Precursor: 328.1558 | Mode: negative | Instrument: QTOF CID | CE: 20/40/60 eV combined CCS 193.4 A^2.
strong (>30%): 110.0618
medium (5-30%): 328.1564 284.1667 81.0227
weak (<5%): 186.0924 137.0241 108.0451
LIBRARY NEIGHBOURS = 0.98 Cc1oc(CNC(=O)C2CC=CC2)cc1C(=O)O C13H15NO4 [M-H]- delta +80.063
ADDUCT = [M-H]-
CANDIDATE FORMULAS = C19H23NO4 (+1.1 ppm), C16H24FNO5 (-2.4 ppm), C9H24FN7O3S (-4.4 ppm), C17H28FNS2 (-5.0 ppm), C14H23F4NO3 (+5.1 ppm); 37 CHNOPSFCl formulas within 10 ppm
FORMULA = C19H23NO4
SMILES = CCC(C)C(C(=O)NCc1cc(C(=O)O)c(C)o1)c1ccccc1
NAME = 2-methyl-5-[(3-methyl-2-phenylpentanamido)methyl]furan-3-carboxylic acid
